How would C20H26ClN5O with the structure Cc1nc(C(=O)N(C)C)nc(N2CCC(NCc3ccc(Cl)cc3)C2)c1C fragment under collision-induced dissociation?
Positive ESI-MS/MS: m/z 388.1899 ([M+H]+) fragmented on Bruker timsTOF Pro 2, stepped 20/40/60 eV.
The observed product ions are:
125.016 (44), 134.073 (2), 162.093 (3), 163.099 (2), 174.103 (6), 219.125 (5), 235.146 (4), 247.156 (8), 262.167 (3), 287.107 (2), 388.192 (100)
CCS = 185.0
